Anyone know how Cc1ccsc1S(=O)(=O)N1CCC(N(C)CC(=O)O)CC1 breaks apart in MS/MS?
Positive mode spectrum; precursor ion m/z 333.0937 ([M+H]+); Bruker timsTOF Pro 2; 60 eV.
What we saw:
30-100%: 85.012 97.011 113.006 160.973
5-30%: 82.066
0-5%: 68.049 68.980 111.027 114.968
Collision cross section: 170.3
